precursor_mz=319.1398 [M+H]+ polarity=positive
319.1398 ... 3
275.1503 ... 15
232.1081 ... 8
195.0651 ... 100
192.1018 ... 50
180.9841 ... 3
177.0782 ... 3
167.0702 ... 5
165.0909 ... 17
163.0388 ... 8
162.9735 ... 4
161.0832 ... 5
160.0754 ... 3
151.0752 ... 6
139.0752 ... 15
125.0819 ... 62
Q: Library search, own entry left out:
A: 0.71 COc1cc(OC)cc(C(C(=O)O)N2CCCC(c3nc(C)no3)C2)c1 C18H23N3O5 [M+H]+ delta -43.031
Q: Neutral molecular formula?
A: C15H18N4O4
Q: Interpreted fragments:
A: 275.1503 C14H19N4O2+; 195.0651 C10H11O4+; 192.1018 C11H14NO2+; 139.0752 C8H11O2+; 125.0819 C5H9N4+
Q: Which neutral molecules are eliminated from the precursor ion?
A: CO2 (carbon dioxide) to 275.1503
Q: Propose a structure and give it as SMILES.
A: O=C(O)C(c1cc(OC)cc(OC)c1)N1CCn2ncnc2C1
Q: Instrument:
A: Orbitrap ID-X
Q: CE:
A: 30% (normalized)
